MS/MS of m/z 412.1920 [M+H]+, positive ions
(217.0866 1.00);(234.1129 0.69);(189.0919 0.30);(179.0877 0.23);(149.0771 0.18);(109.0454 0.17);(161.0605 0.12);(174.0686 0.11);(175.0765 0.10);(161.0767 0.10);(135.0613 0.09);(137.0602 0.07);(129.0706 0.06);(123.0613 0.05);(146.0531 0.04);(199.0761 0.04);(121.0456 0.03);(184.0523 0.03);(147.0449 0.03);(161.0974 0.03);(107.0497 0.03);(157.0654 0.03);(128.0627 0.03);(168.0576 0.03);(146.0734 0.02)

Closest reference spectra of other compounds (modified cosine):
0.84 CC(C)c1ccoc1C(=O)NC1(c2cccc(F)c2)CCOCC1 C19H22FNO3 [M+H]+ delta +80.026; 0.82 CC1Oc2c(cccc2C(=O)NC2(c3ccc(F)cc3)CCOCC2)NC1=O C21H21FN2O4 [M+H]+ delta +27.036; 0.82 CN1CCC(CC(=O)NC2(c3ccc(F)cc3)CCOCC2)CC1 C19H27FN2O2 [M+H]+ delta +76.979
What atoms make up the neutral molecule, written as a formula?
C24H26FNO4
Main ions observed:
234.1129 C13H16NO3+, 179.0877 C11H12FO+, 161.0767 C11H10F+, 149.0771 C10H10F+, 137.0602 C8H9O2+, 135.0613 C9H8F+, 123.0613 C8H8F+, 109.0454 C7H6F+
Which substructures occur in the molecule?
amide; methoxy; benzene ring; aryl fluoride
Suggested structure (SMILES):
C1COCCC1(NC(=O)C1CC12CCOc1ccc(OC)cc12)c1cccc(F)c1
Which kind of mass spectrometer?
Bruker timsTOF Pro 2
Energy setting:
stepped 20/40/60 eV
CCS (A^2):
187.5
